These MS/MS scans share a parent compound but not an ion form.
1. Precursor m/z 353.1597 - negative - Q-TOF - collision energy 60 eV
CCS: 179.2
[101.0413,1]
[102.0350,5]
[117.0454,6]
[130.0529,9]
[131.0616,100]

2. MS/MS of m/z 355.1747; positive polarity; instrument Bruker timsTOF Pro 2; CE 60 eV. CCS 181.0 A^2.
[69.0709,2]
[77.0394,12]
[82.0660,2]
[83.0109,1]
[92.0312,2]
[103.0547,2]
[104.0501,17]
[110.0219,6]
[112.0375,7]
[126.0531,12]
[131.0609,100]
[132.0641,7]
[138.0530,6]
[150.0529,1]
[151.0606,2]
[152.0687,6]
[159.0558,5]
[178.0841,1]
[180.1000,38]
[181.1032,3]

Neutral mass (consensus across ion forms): 354.1670 from 353.1597 as [M-H]-; 354.1674 from 355.1747 as [M+H]+
Formula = C17H21F3N4O
Fragments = from the [M+H]+ precursor, 180.1000 C8H13F3N+; 131.0609 C8H7N2+; 126.0531 C4H7F3N+; 112.0375 C3H5F3N+; 110.0219 C3H3F3N+
Smiles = O=C(Cc1n[nH]c2ccccc12)NCC1CCN(CC(F)(F)F)CC1
